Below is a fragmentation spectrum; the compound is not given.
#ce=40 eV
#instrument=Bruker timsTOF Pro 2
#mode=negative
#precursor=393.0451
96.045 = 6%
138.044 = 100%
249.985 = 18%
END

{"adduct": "[M+HCOO]-", "formula": "C16H17BrN2O2", "smiles": "Cc1cc(CC(=O)NC2(c3ccc(Br)cc3)CCC2)no1"}
